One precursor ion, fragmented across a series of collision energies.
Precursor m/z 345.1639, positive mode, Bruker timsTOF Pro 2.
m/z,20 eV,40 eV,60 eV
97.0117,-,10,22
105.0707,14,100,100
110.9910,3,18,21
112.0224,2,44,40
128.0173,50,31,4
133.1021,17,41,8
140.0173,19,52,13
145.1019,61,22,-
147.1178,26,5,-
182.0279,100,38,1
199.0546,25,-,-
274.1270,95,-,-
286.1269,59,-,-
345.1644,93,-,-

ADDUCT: [M+H]+
FRAGMENTS: 286.1269 C17H20NOS+, 274.1270 C16H20NOS+, 182.0279 C8H8NO2S+, 147.1178 C11H15+, 145.1019 C11H13+, 140.0173 C6H6NOS+, 133.1021 C10H13+, 128.0173 C5H6NOS+
FORMULA: C19H24N2O2S
SMILES: N(CC(C)(C)c1ccc(C)cc1)C(=O)c1ccc(CNC(C)=O)s1
NAME: 5-(acetamidomethyl)-N-[2-methyl-2-(4-methylphenyl)propyl]thiophene-2-carboxamide
